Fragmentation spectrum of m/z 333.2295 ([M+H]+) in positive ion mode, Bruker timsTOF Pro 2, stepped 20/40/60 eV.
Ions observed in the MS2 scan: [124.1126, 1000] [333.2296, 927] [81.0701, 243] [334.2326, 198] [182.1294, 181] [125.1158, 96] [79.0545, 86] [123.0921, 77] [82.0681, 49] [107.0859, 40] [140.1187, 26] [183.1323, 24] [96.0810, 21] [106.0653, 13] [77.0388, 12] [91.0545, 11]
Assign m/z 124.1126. C8H14N+. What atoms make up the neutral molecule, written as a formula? C18H28N4O2. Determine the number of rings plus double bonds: 7. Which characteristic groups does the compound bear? amide; secondary amine; piperidine; pyrrolidine. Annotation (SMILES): C1(C(=O)N2CCCC(Cc3noc(C)n3)C2)CC2CCCCC2N1.
